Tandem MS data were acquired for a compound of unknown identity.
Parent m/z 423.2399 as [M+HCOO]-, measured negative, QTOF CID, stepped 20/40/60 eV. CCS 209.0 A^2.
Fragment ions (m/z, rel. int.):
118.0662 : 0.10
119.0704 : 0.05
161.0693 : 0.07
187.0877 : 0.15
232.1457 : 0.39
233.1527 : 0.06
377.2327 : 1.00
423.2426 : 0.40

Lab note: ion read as [M+HCOO]-, so M = 423.2399 - 44.9982 = 378.2417 Da.
Got 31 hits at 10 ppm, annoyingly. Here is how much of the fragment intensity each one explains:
C23H30N4O -0.7 ppm, 100%
C16H27FN10 +3.4 ppm, 100%
C18H30N6O3 +9.9 ppm, 100%
Coverage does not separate C23H30N4O from C16H27FN10; the formula is C23H30N4O (-0.7 ppm, RDBE 11).
Going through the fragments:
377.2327 C23H29N4O-, loss of formic acid from the adduct (CH2O2)
232.1457 C13H18N3O-, loss of C11H13NO2
187.0877 C11H11N2O-, loss of C13H20N2O2
118.0662 C8H8N-, loss of C16H23N3O3
Suggested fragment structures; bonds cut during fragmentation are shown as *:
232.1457 *NC(=O)NC(CN1CCCC1)c1ccccc1
187.0877 *C(=O)NCC1NCCc2ccccc21
Formula C23H30N4O - structure O=C(NCC1NCCc2ccccc21)NC(CN1CCCC1)c1ccccc1.
